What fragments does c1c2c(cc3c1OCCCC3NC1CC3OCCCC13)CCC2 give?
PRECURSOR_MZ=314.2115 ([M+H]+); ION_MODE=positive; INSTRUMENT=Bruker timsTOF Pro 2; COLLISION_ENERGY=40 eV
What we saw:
	117.070 / 56 C9H9+
	131.086 / 262 C10H11+
	145.066 / 54 C10H9O+
	147.081 / 33 C10H11O+
	158.074 / 23 C11H10O+
	159.081 / 212 C11H11O+
	159.117 / 149 C12H15+
	169.102 / 34 C13H13+
	172.089 / 37 C12H12O+
	187.112 / 999 C13H15O+
